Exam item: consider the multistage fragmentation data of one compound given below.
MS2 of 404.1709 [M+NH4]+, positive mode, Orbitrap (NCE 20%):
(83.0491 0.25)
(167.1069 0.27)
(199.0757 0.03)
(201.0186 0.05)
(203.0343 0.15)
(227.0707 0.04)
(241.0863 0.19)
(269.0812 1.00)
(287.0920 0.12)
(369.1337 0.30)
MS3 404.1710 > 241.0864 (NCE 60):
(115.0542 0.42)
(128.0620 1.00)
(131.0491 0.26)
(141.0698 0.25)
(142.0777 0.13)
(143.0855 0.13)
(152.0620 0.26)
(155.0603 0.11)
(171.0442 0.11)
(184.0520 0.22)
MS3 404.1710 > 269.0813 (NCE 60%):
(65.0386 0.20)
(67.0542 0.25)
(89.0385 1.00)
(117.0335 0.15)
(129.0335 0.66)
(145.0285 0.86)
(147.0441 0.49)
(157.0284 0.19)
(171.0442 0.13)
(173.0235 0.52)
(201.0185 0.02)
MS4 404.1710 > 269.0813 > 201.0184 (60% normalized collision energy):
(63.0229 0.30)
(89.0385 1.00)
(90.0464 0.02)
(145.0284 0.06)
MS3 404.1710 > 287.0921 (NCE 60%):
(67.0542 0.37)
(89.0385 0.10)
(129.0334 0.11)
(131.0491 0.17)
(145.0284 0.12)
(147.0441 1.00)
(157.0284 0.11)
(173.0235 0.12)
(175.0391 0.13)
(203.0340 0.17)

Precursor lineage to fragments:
C21H26NO7+ -(C6H13NO4)-> C15H13O3+
C21H26NO7+ -(C5H13NO3)-> C16H13O4+ -(C5H8)-> C11H5O4+
C21H26NO7+ -(C5H11NO2)-> C16H15O5+
1. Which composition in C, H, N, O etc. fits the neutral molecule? C21H22O7
2. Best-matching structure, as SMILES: CC=C(C)C(=O)OC(C)(C)C(O)COc1c2occc2cc2ccc(=O)oc12
